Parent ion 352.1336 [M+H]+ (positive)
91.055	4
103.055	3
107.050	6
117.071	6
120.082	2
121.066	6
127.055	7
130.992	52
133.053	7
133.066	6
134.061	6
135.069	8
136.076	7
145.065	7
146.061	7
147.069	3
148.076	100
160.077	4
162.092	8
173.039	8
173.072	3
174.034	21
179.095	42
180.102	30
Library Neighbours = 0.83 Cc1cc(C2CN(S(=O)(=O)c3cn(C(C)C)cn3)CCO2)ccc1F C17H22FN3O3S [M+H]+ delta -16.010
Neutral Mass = 351.1253
Formula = C16H21N3O4S
Smiles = CC(C)n1cc(S(=O)(=O)N2CCOC(c3cccc(O)c3)C2)cn1
Instrument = Bruker timsTOF Pro 2
Collision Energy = 40 eV
Ccs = 177.6
